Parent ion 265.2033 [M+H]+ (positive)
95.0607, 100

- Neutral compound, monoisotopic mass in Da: 264.1950
- Give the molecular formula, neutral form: C14H24N4O
- Assigned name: 3-cyclohexyl-3-{[(1-methyl-1H-pyrazol-4-yl)methyl]amino}propanamide
- Structure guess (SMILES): Cn1cc(CNC(CC(N)=O)C2CCCCC2)cn1
- Which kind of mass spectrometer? Bruker timsTOF Pro 2
- Collision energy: 40 eV
- CCS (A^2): 167.2
